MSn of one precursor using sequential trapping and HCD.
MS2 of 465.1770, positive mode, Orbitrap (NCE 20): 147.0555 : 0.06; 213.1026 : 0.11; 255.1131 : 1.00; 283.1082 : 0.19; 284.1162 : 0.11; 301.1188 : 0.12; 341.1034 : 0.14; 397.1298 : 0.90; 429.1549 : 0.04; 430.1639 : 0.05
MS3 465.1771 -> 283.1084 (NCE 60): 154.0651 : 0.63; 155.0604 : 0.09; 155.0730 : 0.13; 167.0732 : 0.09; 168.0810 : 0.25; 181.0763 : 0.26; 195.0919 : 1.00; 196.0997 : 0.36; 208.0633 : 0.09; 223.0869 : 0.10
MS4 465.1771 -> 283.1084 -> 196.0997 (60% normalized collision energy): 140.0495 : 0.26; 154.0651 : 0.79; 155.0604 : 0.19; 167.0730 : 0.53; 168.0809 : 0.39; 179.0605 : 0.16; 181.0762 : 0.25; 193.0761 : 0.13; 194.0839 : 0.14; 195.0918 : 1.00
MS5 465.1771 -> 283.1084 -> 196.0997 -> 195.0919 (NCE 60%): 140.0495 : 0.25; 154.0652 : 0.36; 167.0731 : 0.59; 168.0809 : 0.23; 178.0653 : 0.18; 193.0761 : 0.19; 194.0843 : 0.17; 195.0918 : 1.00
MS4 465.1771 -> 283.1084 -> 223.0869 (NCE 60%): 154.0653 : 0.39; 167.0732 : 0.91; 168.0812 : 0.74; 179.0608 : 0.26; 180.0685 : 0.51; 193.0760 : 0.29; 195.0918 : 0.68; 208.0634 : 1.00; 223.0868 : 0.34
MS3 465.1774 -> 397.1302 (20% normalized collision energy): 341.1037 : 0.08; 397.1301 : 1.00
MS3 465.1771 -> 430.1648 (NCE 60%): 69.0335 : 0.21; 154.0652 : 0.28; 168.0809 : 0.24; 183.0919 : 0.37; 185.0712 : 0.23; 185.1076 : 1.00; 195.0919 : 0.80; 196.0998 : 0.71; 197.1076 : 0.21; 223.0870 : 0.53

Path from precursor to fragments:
C24H25N4O6+ -(C8H10N2O3)-> C16H15N2O3+ -(C3H3O3)-> C13H12N2+ -(H)-> C13H11N2+
C24H25N4O6+ -(C8H10N2O3)-> C16H15N2O3+ -(C2H4O2)-> C14H11N2O+
C24H25N4O6+ -(CH8O3)-> C23H17N4O3+
C24H25N4O6+ -(H3O2)-> C24H22N4O4+
Adduct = [M+H]+
Formula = C24H24N4O6
Name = Tryptoquivaline R
Smiles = COC(=O)C(CC1(O)c2ccccc2N2C(=O)C(C)(C)N(O)C21)n1cnc2ccccc2c1=O
